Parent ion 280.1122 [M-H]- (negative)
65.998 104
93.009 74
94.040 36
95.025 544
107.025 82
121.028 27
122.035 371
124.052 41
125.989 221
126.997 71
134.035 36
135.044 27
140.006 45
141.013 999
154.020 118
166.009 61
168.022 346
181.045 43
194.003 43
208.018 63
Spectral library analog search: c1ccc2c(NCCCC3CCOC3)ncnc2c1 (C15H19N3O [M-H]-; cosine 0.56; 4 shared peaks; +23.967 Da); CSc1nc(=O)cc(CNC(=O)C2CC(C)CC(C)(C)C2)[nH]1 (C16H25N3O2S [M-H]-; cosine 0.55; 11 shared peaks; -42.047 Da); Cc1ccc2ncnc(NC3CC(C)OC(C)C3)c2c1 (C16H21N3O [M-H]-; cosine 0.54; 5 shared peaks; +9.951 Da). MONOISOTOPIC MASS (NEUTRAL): 281.1198. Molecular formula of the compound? C13H19N3O2S. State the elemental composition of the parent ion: C13H18N3O2S-. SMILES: C=C(C)CC(C)C(=O)NCc1cc(=O)nc(SC)[nH]1. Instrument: Bruker timsTOF Pro 2. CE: 60 eV. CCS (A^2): 182.2.
